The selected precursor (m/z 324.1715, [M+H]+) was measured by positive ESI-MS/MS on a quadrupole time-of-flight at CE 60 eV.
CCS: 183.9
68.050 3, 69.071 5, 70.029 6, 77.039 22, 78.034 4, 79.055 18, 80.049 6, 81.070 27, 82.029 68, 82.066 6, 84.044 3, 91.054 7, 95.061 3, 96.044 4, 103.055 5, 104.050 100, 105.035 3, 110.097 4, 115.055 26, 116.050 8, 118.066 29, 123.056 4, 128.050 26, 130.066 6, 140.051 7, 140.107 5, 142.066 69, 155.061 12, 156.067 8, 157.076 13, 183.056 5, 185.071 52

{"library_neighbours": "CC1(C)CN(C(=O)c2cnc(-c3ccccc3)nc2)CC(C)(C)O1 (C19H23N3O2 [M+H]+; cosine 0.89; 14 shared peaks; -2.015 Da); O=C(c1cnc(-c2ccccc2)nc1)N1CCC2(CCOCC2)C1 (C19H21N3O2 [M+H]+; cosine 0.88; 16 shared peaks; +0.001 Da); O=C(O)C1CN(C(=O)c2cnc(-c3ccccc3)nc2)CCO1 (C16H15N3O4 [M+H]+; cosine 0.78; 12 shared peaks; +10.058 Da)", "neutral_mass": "323.1634", "formula": "C19H21N3O2", "diagnostic_ions": "77.039 = phenyl", "rdbe": "11", "smiles": "O=C(c1cnc(-c2ccccc2)nc1)N1CCOC2(CCCC2)C1"}
